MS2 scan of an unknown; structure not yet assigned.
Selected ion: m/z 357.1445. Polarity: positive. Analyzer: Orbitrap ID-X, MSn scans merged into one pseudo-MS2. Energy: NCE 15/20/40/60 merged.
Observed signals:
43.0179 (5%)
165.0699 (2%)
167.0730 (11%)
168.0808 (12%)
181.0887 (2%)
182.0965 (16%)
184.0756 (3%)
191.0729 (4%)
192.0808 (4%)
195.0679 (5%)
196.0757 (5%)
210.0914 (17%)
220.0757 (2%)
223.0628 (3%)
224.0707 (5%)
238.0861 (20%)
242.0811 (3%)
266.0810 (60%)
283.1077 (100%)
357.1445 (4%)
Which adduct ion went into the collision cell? [M+H]+
Anyone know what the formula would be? C19H20N2O5
Proposed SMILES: CCOC(=O)C1=C(N)OC(C)=C(C(C)=O)C12C(=O)N(C)c1ccccc12
